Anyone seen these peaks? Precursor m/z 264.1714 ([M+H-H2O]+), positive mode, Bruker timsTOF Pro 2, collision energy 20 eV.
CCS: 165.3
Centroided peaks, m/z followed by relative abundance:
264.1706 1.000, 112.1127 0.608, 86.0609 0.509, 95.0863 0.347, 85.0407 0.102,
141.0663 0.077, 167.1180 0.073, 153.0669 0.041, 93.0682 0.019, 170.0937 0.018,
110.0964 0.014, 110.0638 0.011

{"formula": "C14H23N3O3", "smiles": "CCc1onc(C)c1NC(=O)NCC1(O)CCCCC1"}
